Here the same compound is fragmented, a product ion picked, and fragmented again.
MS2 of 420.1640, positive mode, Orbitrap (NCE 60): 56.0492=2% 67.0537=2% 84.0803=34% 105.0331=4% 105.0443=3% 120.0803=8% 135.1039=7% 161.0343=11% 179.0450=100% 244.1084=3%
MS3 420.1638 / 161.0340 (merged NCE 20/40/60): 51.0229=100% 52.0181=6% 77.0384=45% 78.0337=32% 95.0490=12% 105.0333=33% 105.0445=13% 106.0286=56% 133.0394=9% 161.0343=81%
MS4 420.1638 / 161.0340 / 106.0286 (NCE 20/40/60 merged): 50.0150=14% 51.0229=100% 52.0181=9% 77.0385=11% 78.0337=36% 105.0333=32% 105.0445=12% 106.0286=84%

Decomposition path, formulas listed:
C20H21F3N5O2+, minus C12H16F3N3 gives C8H5N2O2+, minus C2HNO gives C6H4NO+
Which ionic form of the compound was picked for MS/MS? [M+H]+. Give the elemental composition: C20H20F3N5O2. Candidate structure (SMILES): CN(c1ncccc1C(F)(F)F)C1CCCN(C(=O)c2cc(-c3ccco3)[nH]n2)C1.
